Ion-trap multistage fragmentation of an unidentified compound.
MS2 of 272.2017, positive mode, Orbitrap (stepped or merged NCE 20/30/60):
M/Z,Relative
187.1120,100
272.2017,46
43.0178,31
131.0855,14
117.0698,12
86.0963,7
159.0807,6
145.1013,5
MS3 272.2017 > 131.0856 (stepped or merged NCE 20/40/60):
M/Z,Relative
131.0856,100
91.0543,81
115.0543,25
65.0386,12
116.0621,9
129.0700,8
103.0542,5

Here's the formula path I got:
C18H26NO+ -(C8H15NO)-> C10H11+
Give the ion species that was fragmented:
[M+H]+
Neutral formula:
C18H25NO
Class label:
Benzenoids / Tetralins
SMILES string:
O=C1CCc2ccccc2C1(C)CCN1CCCCC1
Annotated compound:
Nepinalone
